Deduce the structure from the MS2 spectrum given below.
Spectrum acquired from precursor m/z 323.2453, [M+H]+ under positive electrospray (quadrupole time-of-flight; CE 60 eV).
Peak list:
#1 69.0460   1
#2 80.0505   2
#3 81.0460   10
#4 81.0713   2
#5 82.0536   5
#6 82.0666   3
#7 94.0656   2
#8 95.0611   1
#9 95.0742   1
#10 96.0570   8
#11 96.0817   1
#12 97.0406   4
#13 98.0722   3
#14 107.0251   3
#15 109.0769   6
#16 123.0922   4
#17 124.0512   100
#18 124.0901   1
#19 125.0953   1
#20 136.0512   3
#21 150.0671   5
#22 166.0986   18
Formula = C17H30N4O2
Smiles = C1COCCC1C(C)(C)CNC(=O)Nc1cn(C)nc1C(C)C
Name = 1-[2-methyl-2-(oxan-4-yl)propyl]-3-[1-methyl-3-(propan-2-yl)-1H-pyrazol-4-yl]urea
